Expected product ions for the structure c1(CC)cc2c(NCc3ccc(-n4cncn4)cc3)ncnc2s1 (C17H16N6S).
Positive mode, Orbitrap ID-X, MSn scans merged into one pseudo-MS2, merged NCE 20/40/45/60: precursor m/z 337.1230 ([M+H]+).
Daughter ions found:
≤ 5 % at m/z 105.0446.
5–30 % at m/z 95.0490, 51.0229, 77.0385, 96.0443.
> 30 % at m/z 158.0713, 104.0493, 337.1230, 131.0603.
